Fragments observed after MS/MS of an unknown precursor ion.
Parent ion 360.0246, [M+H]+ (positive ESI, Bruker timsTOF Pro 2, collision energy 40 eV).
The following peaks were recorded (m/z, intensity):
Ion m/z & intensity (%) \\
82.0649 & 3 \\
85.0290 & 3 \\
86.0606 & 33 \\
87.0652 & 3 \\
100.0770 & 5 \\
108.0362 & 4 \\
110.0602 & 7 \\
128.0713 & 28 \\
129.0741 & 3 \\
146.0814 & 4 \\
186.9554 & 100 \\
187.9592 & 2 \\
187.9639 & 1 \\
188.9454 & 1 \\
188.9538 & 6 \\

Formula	C14H15BrFNO4
Name	2-{4-[2-(3-bromo-4-fluorophenyl)acetyl]morpholin-2-yl}acetic acid
Smiles	O=C(O)CC1CN(C(=O)Cc2ccc(F)c(Br)c2)CCO1
